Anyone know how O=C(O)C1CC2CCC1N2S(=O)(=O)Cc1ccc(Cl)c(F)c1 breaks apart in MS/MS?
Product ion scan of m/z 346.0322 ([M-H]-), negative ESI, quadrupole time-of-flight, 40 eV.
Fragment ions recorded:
strong (>30%): 140.072
medium (5-30%): 143.007 128.991 79.957 266.074
weak (<5%): 122.062
Ion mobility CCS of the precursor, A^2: 170.4
